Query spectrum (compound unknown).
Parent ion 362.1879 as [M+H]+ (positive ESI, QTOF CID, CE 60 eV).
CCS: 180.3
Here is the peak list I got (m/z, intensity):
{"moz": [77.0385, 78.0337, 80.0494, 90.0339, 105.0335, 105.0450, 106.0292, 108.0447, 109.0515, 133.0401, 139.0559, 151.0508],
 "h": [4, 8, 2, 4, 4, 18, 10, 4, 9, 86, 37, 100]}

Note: [M+H]+ assumed; M = 362.1879 - 1.0073 = 361.1806 Da.
Within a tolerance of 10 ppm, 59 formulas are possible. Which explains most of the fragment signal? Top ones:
C19H24FN3O3 +1.3 ppm, 100%
C15H23N9S +2.5 ppm, 100%
C22H23N3O2 +4.4 ppm, 100%
C17H24ClN7 +6.8 ppm, 100%
Fragment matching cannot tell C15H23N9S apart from C19H24FN3O3; the correct formula is C19H24FN3O3 (+1.3 ppm, RDBE 9).
Key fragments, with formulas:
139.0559 C8H8FO+, loss of C11H17N3O2
133.0401 C7H5N2O+, loss of C12H20FNO2
109.0515 C6H7NO+, loss of C13H18FN2O2
106.0292 C6H4NO+, loss of C13H21FN2O2
105.0450 C6H5N2+, loss of C13H20FNO3
105.0335 C7H5O+, loss of C12H20FN3O2
90.0339 C6H4N+, loss of C13H21FN2O3
78.0337 C5H4N+, loss of C14H21FN2O3
77.0385 C6H5+, loss of C13H20FN3O3; phenyl
Identified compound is 1-[(3-fluoro-4-methoxyphenyl)methyl]-1-methyl-3-[(6-propoxypyridin-3-yl)methyl]urea; C19H24FN3O3; C(=O)(NCc1ccc(OCCC)nc1)N(C)Cc1ccc(OC)c(F)c1
